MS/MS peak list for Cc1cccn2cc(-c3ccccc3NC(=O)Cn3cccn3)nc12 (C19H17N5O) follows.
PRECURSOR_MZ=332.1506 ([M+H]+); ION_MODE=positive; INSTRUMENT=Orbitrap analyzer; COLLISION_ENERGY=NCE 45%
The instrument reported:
LARGE (> 30 %): m/z 224.118, 246.103, 264.113
MEDIUM (5–30 %): m/z 81.045, 109.040, 236.118, 250.097
SMALL (≤ 5 %): m/z 234.103, 118.065, 106.065, 110.060, 119.060
